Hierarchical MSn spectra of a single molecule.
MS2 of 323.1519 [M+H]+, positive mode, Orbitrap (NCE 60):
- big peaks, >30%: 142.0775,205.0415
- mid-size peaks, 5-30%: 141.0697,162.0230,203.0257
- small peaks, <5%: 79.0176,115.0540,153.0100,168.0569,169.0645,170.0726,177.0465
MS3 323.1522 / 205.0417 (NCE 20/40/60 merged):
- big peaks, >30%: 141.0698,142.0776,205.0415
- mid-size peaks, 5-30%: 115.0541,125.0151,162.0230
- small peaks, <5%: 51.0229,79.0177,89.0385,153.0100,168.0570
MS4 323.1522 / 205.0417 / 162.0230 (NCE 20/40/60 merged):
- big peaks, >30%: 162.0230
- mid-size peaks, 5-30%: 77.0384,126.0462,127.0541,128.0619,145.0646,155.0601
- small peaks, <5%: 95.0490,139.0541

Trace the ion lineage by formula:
C17H24ClN2O2+, minus C5H14N2O gives C12H10ClO+, minus C2H3O gives C10H7Cl+
Which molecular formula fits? C17H23ClN2O2
Translate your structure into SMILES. Cc1c(Cl)cccc1-c1ccc(CNCCNCC(C)O)o1
